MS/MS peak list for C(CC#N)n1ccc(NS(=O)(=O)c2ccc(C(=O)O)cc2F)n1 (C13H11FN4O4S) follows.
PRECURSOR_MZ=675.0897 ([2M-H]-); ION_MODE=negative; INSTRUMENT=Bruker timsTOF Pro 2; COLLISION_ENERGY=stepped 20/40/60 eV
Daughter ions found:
                 m/e    RelativeIntensity           assignment
==============================================================
             337.041                  100        C13H10FN4O4S-
             284.015                   56         C10H7FN3O4S-
             220.019                   49           C9H6N3O2S-
             158.992                    8            C6H4FO2S-
              95.030                    3               C6H4F-
